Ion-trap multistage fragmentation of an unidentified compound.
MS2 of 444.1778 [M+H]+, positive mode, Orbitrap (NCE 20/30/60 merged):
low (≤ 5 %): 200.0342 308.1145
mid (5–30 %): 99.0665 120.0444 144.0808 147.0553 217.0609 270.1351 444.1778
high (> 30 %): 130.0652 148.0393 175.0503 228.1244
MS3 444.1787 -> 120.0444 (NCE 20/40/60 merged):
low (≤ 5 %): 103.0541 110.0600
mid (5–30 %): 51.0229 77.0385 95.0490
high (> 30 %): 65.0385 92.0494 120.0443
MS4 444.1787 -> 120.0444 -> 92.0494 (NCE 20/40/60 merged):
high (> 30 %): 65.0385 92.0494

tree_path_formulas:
C23H22N7O3+ -(C16H16N6O2)-> C7H6NO+ -(CO)-> C6H6N+
Question: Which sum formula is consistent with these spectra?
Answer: C23H21N7O3
Question: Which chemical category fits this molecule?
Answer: Organoheterocyclic compounds > Benzodiazepines
Question: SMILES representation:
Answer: O=C(CC1NC(=O)c2ccccc2NC1=O)Nc1n[nH]c(CCc2c[nH]c3ccccc23)n1
